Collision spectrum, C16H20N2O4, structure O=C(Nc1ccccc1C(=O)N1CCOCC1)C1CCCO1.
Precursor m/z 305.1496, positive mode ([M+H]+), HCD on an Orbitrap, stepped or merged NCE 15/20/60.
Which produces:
mz,intensity,formula
41.0384,22,C3H5+
43.0541,28,C3H7+
71.0488,650,C4H7O+
88.0753,329,C4H10NO+
148.0389,35,C8H6NO2+
149.0594,38,
172.0755,43,C11H10NO+
218.0813,999,C12H12NO3+
